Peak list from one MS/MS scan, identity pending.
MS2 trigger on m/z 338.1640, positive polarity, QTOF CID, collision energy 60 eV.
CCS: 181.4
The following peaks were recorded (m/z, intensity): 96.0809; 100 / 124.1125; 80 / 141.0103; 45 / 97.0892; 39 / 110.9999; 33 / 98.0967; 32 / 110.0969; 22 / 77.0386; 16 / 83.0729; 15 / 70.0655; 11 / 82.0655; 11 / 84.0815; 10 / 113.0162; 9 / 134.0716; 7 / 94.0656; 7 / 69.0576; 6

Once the [M+H]+ adduct is accounted for, M = 338.1640 - 1.0073 = 337.1567 Da.
Elemental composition C17H24ClN3O2 (+3.0 ppm, RDBE 7), picked from 37 formulas within 10 ppm.
What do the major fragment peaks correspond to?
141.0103 C7H6ClO+, loss of C10H19N3O
124.1125 C8H14N+, loss of C9H11ClN2O2
110.9999 C6H4Cl+, loss of C11H21N3O2
97.0892 C6H11N+, loss of C11H14ClN2O2
96.0809 C6H10N+, loss of C11H15ClN2O2
Here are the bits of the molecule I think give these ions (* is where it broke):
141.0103 *COc1cccc(Cl)c1
124.1125 *CCCN1CCCC(*)C1
110.9999 *c1cccc(Cl)c1
97.0892 *CN1CCCC(*)C1
The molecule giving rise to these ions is O=C1NCCN1C1CCCN(CCCOc2cccc(Cl)c2)C1 (C17H24ClN3O2).
